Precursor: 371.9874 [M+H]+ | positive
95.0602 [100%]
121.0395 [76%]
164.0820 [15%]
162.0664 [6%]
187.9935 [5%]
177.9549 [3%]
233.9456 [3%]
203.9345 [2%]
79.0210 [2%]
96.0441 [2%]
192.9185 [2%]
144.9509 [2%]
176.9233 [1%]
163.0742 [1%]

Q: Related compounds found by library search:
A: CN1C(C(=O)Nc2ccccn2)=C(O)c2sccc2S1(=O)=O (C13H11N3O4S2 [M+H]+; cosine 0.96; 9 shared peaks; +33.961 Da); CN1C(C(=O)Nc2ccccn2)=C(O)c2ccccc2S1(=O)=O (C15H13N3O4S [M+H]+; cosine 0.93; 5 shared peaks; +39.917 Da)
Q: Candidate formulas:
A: C13H10ClN3O4S2 (0.0 ppm), C10H6Cl2F3N5O3 (+0.4 ppm), C13H8Cl2FN5OS (-2.5 ppm), C16H9ClF3NS2 (-4.3 ppm), C13H13Cl2F2NOS2 (+4.7 ppm); 72 CHNOPSFCl formulas within 5 ppm
Q: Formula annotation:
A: C13H10ClN3O4S2
Q: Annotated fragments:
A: 164.0820 C8H10N3O+; 121.0395 C6H5N2O+; 95.0602 C5H7N2+
Q: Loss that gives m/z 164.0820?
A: C5HClO3S2
Q: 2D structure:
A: CN1C(C(=O)Nc2ccccn2)=C(O)c2sc(Cl)cc2S1(=O)=O
Q: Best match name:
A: Lornoxicam
Q: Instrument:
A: Orbitrap ID-X
Q: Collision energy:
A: NCE 30%
